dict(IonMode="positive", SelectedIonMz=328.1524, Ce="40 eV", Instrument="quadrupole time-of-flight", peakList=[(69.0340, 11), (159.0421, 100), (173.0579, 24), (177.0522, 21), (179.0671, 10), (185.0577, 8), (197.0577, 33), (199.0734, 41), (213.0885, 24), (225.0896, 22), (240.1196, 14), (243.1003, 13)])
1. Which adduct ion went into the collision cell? [M+H]+
2. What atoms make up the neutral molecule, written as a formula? C17H20F3NO2
3. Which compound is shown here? N-({4-[3-(trifluoromethyl)phenyl]oxan-4-yl}methyl)cyclopropanecarboxamide
4. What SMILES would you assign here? O=C(NCC1(c2cccc(C(F)(F)F)c2)CCOCC1)C1CC1
